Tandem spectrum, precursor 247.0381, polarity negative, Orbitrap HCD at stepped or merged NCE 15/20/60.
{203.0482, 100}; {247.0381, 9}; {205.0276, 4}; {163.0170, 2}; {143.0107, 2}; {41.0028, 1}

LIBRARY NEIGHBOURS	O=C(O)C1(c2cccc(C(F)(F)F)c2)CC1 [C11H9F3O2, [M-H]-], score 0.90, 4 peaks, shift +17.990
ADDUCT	[M-H]-
NEUTRAL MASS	248.0460
FORMULA	C11H8F4O2
SMILES	O=C(O)C1(c2cc(F)cc(C(F)(F)F)c2)CC1
